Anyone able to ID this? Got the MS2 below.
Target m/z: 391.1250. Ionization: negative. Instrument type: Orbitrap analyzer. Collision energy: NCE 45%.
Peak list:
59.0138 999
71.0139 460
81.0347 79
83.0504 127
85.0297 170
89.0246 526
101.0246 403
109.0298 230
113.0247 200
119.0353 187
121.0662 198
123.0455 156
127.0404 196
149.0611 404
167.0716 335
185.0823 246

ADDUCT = [M-H]-
FORMULA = C16H24O11
RDBE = 5
SMILES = C(O)C1OC(OC2OC=C(C(=O)O)C3C(O)CC(C)(O)C23)C(O)C(O)C1O
NAME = Shanzhiside
